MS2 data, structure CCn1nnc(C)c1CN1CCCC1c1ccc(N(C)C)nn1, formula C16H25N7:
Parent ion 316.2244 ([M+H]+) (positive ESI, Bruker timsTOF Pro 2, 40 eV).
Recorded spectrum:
peak_mz	I(rel)
205.1454	29
191.1299	7
177.1158	31
176.1189	100
174.1032	38
165.1395	6
164.1189	17
133.0772	9
131.0611	6
124.0876	68
96.0562	20
